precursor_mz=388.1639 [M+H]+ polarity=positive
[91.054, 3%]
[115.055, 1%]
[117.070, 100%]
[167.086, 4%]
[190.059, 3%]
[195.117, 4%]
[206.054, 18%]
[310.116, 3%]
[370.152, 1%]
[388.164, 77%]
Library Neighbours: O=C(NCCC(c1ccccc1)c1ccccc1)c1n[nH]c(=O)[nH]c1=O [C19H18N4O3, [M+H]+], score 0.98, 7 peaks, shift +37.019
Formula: C21H20F3N3O
Fragments: 206.054 C7H7F3N3O+, 195.117 C15H15+, 190.059 C7H7F3N3+, 167.086 C13H11+, 117.070 C9H9+
Rdbe: 12
Groups: amide, benzene ring, pyrazole, trifluoromethyl
Smiles: O=C(Cn1ccc(C(F)(F)F)n1)NCCC(c1ccccc1)c1ccccc1
Instrument: Bruker timsTOF Pro 2
Collision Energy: 20 eV
Ccs: 191.4
